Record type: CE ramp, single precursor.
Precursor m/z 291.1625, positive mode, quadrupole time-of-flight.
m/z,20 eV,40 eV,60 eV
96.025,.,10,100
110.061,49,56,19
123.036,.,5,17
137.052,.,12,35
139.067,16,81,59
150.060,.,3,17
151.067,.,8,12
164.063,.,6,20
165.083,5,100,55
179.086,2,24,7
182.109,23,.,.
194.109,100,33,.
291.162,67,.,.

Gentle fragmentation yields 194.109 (C10H13FN3+) as the main ion, while stronger fragmentation makes 96.025 (C5H3FN+) the main ion.
adduct	[M+H]+
fragments	194.109 C10H13FN3+, 182.109 C9H13FN3+, 165.083 C9H10FN2+, 164.063 C8H7FN3+, 151.067 C8H8FN2+, 150.060 C8H7FN2+, 139.067 C7H8FN2+, 137.052 C7H6FN2+
formula	C15H19FN4O
smiles	Cc1nc(CN2CCN(c3ccc(F)cn3)CC2)oc1C
name	1-[(4,5-dimethyl-1,3-oxazol-2-yl)methyl]-4-(5-fluoropyridin-2-yl)piperazine
